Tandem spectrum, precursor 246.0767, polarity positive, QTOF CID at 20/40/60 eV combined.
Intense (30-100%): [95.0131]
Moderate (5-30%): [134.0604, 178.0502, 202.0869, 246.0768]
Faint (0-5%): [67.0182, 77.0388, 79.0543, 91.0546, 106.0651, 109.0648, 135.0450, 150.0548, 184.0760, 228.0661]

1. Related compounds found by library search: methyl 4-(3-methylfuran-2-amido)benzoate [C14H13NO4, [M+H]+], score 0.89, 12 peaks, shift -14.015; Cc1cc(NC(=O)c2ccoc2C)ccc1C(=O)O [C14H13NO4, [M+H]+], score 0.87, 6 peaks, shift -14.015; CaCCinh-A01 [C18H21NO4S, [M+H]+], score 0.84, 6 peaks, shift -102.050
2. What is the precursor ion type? [M+H]+
3. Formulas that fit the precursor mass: C13H11NO4 (+2.5 ppm), C11H8FN5O (-7.6 ppm), C5H16ClN5O2S (-7.8 ppm); 16 CHNOPSFCl formulas within 10 ppm
4. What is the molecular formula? C13H11NO4
5. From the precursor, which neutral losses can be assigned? CO2 (carbon dioxide) to 202.0869
6. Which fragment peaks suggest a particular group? 77.0388 = phenyl
7. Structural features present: carboxylic acid; amide; benzene ring; furan
8. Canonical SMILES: Cc1cc(NC(=O)c2ccoc2)ccc1C(=O)O
9. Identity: 4-(furan-3-amido)-2-methylbenzoic acid
